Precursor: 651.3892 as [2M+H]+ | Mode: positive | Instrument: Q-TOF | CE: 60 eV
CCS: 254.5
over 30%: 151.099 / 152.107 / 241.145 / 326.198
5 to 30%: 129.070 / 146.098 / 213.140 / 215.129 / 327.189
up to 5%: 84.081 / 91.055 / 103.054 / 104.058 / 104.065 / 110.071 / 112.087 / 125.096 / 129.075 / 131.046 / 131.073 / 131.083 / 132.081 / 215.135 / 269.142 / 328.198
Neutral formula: C18H23N5O. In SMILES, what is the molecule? CCc1nnc2n1CCN(C(C(=O)NC1CC1)c1ccccc1)C2.
